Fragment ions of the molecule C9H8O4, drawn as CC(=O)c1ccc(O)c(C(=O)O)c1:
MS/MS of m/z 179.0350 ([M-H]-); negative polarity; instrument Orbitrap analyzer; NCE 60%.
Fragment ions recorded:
41.0031(3) C2HO-,
82.0059(6),
92.0267(100) C6H4O-,
93.0345(85) C6H5O-,
95.0138(15),
108.0217(28) C6H4O2-,
120.0218(9) C7H4O2-,
135.0452(9) C8H7O2-
